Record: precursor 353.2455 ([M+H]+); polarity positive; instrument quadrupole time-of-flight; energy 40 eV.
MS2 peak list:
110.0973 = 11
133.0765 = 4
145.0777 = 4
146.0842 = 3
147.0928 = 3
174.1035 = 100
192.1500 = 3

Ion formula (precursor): C20H29N6+
Single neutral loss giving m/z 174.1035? C10H17N3
Elemental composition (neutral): C20H28N6
What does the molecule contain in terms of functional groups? tertiary amine; benzene ring; piperidine; imidazole; pyrazole
Connectivity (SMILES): CN(CC1CCCN(C)C1c1ccnn1C)c1nc2ccccc2n1C
